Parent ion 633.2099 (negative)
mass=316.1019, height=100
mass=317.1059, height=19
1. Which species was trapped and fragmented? [2M-H]-
2. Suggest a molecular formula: C17H19NO3S
3. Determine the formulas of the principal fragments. 316.1019 C17H18NO3S-
4. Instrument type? Bruker timsTOF Pro 2
5. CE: 40 eV
6. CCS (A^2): 245.1
